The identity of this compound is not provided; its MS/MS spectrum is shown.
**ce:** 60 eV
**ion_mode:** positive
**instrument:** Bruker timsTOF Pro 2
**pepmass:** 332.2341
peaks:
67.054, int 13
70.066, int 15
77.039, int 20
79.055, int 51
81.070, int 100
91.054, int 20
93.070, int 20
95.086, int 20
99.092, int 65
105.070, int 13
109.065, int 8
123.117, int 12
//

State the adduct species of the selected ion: [M+H]+. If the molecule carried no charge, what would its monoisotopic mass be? 331.2260. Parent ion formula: C19H30N3O2+. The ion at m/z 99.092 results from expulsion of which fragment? C14H19NO2. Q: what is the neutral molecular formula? C19H29N3O2. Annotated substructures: amide; tertiary amine; piperazine. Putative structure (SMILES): CC(C)=CC1C(C(=O)N2CCN(Cc3cc(C)on3)CC2)C1(C)C.
